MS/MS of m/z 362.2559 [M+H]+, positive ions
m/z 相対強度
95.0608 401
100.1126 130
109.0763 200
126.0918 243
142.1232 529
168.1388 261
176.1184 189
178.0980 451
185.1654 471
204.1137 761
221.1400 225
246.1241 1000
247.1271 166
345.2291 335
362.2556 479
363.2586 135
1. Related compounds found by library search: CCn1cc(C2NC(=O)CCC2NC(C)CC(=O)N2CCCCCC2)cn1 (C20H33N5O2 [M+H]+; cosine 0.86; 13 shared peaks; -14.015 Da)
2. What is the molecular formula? C19H31N5O2
3. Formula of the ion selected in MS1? C19H32N5O2+
4. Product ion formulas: 246.1241 C13H16N3O2+, 204.1137 C11H14N3O+, 142.1232 C8H16NO+
5. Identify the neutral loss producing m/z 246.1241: C6H16N2
6. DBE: 7
7. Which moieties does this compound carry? amide; lactam; secondary amine; pyrazole
8. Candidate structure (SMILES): Cn1cc(C2NC(=O)CCC2NC(C)CC(=O)N2CCCCCC2)cn1
9. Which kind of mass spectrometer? Bruker timsTOF Pro 2
10. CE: stepped 20/40/60 eV
11. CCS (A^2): 196.1
